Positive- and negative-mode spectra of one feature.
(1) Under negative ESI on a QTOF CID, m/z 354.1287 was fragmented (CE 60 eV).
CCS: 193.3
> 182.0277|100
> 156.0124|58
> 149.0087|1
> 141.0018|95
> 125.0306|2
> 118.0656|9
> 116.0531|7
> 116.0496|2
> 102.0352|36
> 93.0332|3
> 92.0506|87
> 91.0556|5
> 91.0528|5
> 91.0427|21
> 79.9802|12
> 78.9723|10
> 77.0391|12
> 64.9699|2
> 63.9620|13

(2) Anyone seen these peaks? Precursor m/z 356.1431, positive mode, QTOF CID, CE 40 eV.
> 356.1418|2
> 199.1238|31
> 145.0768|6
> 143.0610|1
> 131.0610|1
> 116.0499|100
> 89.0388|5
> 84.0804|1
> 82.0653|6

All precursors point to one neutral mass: 355.1360 from 354.1287 as [M-H]-; 355.1358 from 356.1431 as [M+H]+.
Q: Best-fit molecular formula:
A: C19H21N3O2S
Q: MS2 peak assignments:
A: from the [M+H]+ precursor, 199.1238 C13H15N2+; 145.0768 C9H9N2+; 116.0499 C8H6N+; 89.0388 C7H5+; 82.0653 C5H8N+
Q: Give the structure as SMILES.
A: c1(C#N)cccc(CN2CCC(NS(=O)(=O)c3ccccc3)CC2)c1
